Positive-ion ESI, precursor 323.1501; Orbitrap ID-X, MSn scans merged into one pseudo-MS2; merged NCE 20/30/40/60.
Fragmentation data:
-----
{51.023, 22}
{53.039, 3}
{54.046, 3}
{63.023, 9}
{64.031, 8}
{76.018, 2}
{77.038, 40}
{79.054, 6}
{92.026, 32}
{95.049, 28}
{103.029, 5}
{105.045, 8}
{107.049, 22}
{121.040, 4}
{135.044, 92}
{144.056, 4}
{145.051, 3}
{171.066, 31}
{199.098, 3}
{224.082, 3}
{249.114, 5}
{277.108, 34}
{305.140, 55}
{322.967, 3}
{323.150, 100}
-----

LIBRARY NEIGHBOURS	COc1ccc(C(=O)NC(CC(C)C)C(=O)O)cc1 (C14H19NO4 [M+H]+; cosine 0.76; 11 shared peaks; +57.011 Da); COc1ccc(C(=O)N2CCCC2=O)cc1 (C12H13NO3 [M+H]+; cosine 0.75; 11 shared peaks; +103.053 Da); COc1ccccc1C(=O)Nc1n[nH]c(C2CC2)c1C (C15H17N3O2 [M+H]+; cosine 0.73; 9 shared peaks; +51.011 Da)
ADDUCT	[M+H]+
FORMULA	C18H18N4O2
DIAGNOSTIC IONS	135.044 = methylenedioxybenzyl or methoxybenzoyl, 77.038 = phenyl
NAME	N-{2-CYCLOBUTYL-[1,2,4]TRIAZOLO[1,5-A]PYRIDIN-8-YL}-2-METHOXYBENZAMIDE
SMILES	COc1ccccc1C(=O)Nc1cccn2nc(C3CCC3)nc12
